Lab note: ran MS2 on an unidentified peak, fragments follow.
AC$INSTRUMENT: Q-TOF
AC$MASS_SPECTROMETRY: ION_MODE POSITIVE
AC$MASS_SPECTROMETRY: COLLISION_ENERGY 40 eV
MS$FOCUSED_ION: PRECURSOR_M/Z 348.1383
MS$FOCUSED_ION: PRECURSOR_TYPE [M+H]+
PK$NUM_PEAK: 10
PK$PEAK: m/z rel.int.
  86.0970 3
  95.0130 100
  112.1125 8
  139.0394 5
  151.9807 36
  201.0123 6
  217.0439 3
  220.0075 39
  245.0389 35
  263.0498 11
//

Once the [M+H]+ adduct is accounted for, M = 348.1383 - 1.0073 = 347.1310 Da.
Accurate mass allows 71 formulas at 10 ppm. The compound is C17H21N3O3S (+1.9 ppm, 9 rings plus double bonds).
Diagnostic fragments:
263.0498 C12H11N2O3S+, loss of C5H11N
245.0389 C12H9N2O2S+, loss of C5H13NO
220.0075 C10H6NO3S+, loss of C7H16N2
201.0123 C10H5N2OS+, loss of C7H17NO2
151.9807 C6H2NO2S+, loss of C11H20N2O
112.1125 C7H14N+, loss of C10H8N2O3S
95.0130 C5H3O2+, loss of C12H19N3OS
Explained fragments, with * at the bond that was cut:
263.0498 *CCNC(=O)c1sccc1NC(=O)c1ccoc1
220.0075 *C(=O)c1sccc1NC(=O)c1ccoc1
151.9807 *C(=O)Nc1ccsc1C(*)=O
112.1125 *CCN(CC)C1CC1
Thus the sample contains N-[2-({2-[cyclopropyl(ethyl)amino]ethyl}carbamoyl)thiophen-3-yl]furan-3-carboxamide (C17H21N3O3S), drawn as CCN(CCNC(=O)c1sccc1NC(=O)c1ccoc1)C1CC1.
